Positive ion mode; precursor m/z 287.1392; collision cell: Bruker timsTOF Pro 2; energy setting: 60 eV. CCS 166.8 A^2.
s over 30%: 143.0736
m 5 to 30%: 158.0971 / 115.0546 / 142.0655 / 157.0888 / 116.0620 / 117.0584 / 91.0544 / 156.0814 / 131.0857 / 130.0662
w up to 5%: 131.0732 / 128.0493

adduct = [M+H]+
formula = C16H18N2O3
groups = carboxylic acid; amide; benzene ring; indole
smiles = c1cc(C)cc2[nH]cc(CCNC(=O)C3CC3C(=O)O)c12
